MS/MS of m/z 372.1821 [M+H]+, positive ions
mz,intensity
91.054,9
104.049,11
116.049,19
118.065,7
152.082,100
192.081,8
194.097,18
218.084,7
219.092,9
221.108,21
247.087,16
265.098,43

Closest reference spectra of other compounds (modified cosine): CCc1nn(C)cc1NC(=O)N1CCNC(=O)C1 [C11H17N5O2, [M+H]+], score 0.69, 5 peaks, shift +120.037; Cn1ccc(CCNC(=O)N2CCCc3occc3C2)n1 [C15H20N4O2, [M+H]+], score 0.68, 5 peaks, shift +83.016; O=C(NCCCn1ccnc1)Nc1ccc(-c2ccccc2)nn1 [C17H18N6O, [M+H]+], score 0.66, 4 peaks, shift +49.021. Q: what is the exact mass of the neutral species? 371.1746. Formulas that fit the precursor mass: C22H21N5O (+0.6 ppm), C12H30N5O4PS (-2.1 ppm), C14H25N7O3S (+2.3 ppm), C10H24F2N9O2P (-2.8 ppm), C12H27F2N7S2 (+2.9 ppm); 29 CHNOPSFCl formulas within 5 ppm. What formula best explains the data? C22H21N5O. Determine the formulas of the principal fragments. 247.087 C16H11N2O+, 221.108 C15H13N2+, 219.092 C15H11N2+, 218.084 C15H10N2+, 152.082 C7H10N3O+. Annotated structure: CCc1ncn(C)c1NC(=O)c1cc(-c2ccccc2)n(-c2ccccc2)n1. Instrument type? Orbitrap ID-X. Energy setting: 60% (normalized).
